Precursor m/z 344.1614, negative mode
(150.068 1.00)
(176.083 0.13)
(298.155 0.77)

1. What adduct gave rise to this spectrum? [M+HCOO]-
2. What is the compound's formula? C17H21N3O2
3. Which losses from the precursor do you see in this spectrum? CH2O2 (formic acid from the adduct) to 298.155
4. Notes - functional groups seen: methoxy, urea, benzene ring, pyridine
5. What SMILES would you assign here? COc1cccc(CC(C)NC(=O)NCc2ccncc2)c1
6. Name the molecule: 3-[1-(3-methoxyphenyl)propan-2-yl]-1-[(pyridin-4-yl)methyl]urea
7. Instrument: Bruker timsTOF Pro 2
8. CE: 20 eV
9. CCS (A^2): 181.6
